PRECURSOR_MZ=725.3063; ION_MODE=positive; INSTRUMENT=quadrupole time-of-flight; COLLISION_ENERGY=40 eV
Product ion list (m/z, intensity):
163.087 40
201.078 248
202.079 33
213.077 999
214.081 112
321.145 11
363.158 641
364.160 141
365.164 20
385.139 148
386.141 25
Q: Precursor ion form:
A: [2M+H]+
Q: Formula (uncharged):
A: C19H18N6O2
Q: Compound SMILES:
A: CC(=O)Nc1ccc(NCc2nnc3n(C)c(=O)c4ccccc4n23)cc1
